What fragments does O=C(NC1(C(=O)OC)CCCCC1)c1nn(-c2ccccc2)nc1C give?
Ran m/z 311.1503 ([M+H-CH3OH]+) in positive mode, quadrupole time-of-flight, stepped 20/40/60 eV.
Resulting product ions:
<mz_values>65.0389 77.0385 90.0338 103.0547 117.0422 117.0452 186.0668 283.1550</mz_values>
<intensity_values>0.03 0.14 0.04 0.08 0.05 0.09 1.00 0.49</intensity_values>
